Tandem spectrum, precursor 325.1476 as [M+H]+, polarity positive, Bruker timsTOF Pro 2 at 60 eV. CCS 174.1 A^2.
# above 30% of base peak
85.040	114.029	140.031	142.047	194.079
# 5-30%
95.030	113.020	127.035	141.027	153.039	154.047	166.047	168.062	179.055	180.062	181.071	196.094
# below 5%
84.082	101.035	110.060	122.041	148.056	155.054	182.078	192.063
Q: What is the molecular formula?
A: C15H18F2N4O2
Q: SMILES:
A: O=C1NCC(C(=O)NCC2CCN(c3ccc(F)c(F)c3)C2)N1
